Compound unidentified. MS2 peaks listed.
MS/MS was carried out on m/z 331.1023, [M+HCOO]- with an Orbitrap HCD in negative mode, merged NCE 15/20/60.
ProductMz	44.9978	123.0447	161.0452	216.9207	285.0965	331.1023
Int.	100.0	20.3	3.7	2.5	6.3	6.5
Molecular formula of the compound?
C13H18O7
Please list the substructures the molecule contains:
alcohol; glycoside; benzene ring
Resolved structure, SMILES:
OCc1ccc(OC2OC(CO)C(O)C(O)C2O)cc1
Name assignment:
Gastrodin
Known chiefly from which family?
Orchidaceae
